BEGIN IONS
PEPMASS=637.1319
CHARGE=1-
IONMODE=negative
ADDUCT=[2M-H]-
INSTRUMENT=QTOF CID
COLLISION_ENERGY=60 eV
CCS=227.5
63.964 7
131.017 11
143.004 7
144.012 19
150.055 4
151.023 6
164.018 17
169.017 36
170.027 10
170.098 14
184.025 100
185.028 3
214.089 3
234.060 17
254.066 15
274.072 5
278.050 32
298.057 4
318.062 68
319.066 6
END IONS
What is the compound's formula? C13H15F2NO4S
Structure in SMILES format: O=C(O)c1cccc(CNS(=O)(=O)CC2CC(F)(F)C2)c1
Which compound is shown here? 3-{[(3,3-difluorocyclobutyl)methanesulfonamido]methyl}benzoic acid
